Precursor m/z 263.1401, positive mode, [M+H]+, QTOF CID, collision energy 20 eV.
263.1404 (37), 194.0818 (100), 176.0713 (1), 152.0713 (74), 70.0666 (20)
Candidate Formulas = C7H18N8OS (+1.5 ppm), C12H23O4P (-2.2 ppm), C14H18N2O3 (+4.1 ppm), C8H19N6O2P (+8.1 ppm); 13 CHNOPSFCl formulas within 10 ppm
Formula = C14H18N2O3
Groups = amide, secondary amine, benzene ring, pyrrolidine
Smiles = O=C(CC1CCCN1)Nc1cccc2c1OCCO2
